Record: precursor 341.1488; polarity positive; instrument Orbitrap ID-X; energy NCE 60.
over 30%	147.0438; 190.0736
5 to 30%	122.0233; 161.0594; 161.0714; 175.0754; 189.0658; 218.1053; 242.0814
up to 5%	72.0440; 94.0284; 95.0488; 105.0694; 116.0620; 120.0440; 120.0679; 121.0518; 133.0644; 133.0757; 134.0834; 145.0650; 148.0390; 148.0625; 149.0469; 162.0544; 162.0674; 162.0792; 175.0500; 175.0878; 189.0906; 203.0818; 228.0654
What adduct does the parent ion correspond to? [M+H]+. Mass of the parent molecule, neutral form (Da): 340.1423. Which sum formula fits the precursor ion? C19H21N2O4+. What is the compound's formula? C19H20N2O4. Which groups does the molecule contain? phenol, methoxy, benzene ring, pyrazole. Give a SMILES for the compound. c1cc(OCC)cc(O)c1-c1n[nH]c(C)c1Oc1cccc(OC)c1.
